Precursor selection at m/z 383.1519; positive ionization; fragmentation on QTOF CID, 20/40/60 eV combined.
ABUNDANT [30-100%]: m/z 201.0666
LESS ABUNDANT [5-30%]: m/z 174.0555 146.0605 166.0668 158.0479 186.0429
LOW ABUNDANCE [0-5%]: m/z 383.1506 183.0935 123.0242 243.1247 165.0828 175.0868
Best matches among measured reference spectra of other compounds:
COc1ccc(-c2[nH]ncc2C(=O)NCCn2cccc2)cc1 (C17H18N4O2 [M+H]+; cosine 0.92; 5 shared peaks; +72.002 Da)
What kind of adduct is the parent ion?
[M+H]+
Which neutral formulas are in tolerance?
C20H19FN4O3 (+1.3 ppm), C13H27F4N2O2PS (-5.4 ppm), C18H19ClN8 (+6.6 ppm), C9H25ClF2N8O2S (-8.3 ppm), C20H24F2O3S (+8.4 ppm); 116 CHNOPSFCl formulas within 10 ppm
What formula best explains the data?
C20H19FN4O3
Tentative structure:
COc1ccc(-c2n[nH]cc2C(=O)NCCNC(=O)c2ccc(F)cc2)cc1
